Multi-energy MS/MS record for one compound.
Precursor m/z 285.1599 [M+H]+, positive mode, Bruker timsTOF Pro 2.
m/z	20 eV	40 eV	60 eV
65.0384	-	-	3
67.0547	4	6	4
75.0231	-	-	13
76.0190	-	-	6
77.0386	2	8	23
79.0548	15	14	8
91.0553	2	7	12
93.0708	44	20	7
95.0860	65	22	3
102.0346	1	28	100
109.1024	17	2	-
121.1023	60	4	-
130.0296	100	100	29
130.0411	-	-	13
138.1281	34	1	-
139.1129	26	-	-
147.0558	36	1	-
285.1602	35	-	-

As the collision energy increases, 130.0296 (C8H4NO+) gives way to 102.0346 (C7H4N+) as the dominant ion.
fragments	147.0558 C8H7N2O+; 139.1129 C9H15O+; 138.1281 C9H16N+; 130.0411 C9H6O+; 130.0296 C8H4NO+; 121.1023 C9H13+; 109.1024 C8H13+; 102.0346 C7H4N+
formula	C17H20N2O2
smiles	N#Cc1cccc(C(=O)NCC2CCOC3(CCC3)C2)c1
